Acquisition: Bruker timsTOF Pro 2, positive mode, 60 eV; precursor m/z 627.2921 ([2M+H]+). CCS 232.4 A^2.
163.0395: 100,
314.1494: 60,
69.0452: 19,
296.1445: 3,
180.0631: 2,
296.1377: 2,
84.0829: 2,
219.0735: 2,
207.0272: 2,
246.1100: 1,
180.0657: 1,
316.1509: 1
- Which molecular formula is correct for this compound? C17H19N3O3
- Write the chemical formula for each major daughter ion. 314.1494 C17H20N3O3+; 163.0395 C9H7O3+; 69.0452 C3H5N2+
- Inferred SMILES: O=C(O)Cc1ccc(C(=O)NC2CCCC2n2ccnc2)cc1
